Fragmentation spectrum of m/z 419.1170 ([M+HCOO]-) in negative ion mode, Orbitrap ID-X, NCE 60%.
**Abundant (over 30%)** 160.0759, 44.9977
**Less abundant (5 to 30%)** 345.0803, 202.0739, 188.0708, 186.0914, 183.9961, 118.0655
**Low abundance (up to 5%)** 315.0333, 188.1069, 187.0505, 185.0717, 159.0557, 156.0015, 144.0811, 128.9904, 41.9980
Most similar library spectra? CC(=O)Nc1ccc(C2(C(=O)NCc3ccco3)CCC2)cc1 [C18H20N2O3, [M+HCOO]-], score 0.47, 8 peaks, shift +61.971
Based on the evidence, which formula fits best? C20H20ClFN2O2
Fragment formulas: 202.0739 C11H10N2O2-; 188.0708 C11H10NO2-; 187.0505 C10H7N2O2-; 186.0914 C12H12NO-; 160.0759 C10H10NO-; 156.0015 C7H4ClFN-; 118.0655 C8H8N-; 41.9980 CNO-
Diagnostic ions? 41.9980 = cyanate
Identify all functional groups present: amide; benzene ring; aryl fluoride; aryl chloride
Propose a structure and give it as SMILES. c1(F)ccc(CNC(=O)C2(c3ccc(NC(C)=O)cc3)CCC2)cc1Cl
Q: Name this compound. N-[(3-CHLORO-4-FLUOROPHENYL)METHYL]-1-(4-ACETAMIDOPHENYL)CYCLOBUTANE-1-CARBOXAMIDE
